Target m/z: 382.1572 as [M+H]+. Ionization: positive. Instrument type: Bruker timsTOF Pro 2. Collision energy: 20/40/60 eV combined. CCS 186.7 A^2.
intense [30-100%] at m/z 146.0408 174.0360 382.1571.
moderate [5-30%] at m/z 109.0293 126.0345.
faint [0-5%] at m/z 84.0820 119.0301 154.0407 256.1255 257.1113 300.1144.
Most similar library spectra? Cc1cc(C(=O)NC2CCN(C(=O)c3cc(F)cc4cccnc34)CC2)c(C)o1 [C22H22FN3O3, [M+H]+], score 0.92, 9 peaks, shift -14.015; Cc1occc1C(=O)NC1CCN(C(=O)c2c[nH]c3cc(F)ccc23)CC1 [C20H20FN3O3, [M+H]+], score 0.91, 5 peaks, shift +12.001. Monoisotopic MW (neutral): 381.1489. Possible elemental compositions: C10H25F2N5O6S (+1.5 ppm), C21H20FN3O3 (+2.8 ppm), C11H26F3N5O2S2 (+5.0 ppm); 95 CHNOPSFCl formulas within 10 ppm. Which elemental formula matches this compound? C21H20FN3O3. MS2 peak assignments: 174.0360 C10H5FNO+, 146.0408 C9H5FN+. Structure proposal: Cc1occc1C(=O)NC1CCN(C(=O)c2cc(F)cc3cccnc23)CC1. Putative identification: N-[1-(6-fluoroquinoline-8-carbonyl)piperidin-4-yl]-2-methylfuran-3-carboxamide.
